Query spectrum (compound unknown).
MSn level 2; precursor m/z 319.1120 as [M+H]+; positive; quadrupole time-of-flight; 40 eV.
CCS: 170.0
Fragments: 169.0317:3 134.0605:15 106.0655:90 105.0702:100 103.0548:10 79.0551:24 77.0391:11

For [M+H]+ the neutral molecule weighs 319.1120 - 1.0073 = 318.1047.
Mass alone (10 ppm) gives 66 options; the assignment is C16H18N2O3S, error +2.9 ppm, RDBE 9.
My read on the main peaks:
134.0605 C8H8NO+, loss of C8H11NO2S
106.0655 C7H8N+, loss of C9H11NO3S
105.0702 C8H9+, loss of C8H10N2O3S
79.0551 C6H7+, loss of C10H12N2O3S
77.0391 C6H5+, loss of C10H14N2O3S; phenyl
Substructures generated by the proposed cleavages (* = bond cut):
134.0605 *C(C(N)=O)c1ccccc1
106.0655 *NC(*)c1ccccc1
105.0702 *c1ccc(C)cc1C
79.0551 *c1ccccc1
Note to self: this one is c1(C)cc(C)ccc1S(=O)(=O)NC(C(N)=O)c1ccccc1, C16H18N2O3S.
Configuration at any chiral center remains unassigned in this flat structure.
